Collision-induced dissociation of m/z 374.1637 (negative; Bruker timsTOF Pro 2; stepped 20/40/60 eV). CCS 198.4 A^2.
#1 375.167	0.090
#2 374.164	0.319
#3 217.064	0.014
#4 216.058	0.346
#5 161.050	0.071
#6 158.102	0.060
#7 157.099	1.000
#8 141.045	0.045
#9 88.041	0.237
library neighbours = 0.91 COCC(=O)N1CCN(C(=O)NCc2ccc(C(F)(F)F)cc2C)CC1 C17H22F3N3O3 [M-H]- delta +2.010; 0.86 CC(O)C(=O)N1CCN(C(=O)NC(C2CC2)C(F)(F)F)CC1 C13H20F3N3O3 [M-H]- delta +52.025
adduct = [M-H]-
neutral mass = 375.1707
formula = C18H22FN5O3
groups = amide; methoxy; urea; benzene ring; piperazine; imidazole; aryl fluoride
smiles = COCC(=O)N1CCN(C(=O)NCc2ccc(-n3ccnc3)c(F)c2)CC1
